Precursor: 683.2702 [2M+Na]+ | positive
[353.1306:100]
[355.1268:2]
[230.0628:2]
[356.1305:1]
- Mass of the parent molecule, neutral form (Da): 330.1402
- Top-ranked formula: C18H22N2O2S
- What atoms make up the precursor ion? C36H44N4NaO4S2+
- Instrument: Bruker timsTOF Pro 2
- CE: 60 eV
- Collision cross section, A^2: 256.0
